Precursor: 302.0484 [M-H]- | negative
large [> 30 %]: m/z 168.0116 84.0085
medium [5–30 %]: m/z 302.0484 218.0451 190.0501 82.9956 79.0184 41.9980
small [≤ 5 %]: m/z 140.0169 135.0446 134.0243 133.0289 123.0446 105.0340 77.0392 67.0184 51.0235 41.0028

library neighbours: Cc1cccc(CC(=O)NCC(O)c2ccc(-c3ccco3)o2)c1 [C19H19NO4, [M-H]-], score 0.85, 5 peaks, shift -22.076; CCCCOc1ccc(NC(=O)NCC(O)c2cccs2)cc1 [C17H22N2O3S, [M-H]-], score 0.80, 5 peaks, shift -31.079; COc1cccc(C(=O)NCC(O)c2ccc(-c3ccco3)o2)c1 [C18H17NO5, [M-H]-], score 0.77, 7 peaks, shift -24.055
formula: C15H13NO4S
fragments: 168.0116 C7H6NO2S-, 84.0085 C3H2NO2-, 82.9956 C4H3S-
diagnostic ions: 41.9980 = cyanate
smiles: O=C(NCC(O)c1ccc(-c2ccco2)o1)c1cccs1
instrument: Orbitrap ID-X
collision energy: NCE 20/30/60 merged
